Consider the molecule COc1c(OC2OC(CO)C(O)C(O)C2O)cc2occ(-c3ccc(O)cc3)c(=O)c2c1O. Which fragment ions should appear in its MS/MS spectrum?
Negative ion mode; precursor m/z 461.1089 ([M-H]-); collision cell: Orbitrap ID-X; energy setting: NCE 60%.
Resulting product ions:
mz | norm. int. [%] | Annotation
240.0423 | 7 | C14H8O4-
255.0298 | 42 | C14H7O5-
283.0248 | 100 | C15H7O6-
284.0326 | 42 | C15H8O6-
